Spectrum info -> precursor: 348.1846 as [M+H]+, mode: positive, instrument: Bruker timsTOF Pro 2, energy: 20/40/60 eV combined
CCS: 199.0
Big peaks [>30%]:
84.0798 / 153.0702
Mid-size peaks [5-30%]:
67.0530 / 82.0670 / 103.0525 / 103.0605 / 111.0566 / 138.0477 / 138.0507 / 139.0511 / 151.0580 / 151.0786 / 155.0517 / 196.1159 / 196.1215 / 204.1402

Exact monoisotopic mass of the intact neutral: 347.1758. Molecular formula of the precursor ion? C17H23FN5O2+. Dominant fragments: 151.0786 C9H10FN+; 103.0525 C8H7+; 84.0798 C5H10N+; 67.0530 C5H7+. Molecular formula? C17H22FN5O2. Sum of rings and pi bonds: 9. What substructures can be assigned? amide; methoxy; secondary amine; benzene ring; piperidine; aryl fluoride. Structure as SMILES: COc1ccc(F)cc1C(C)NC(=O)c1cn(C2CCNCC2)nn1.
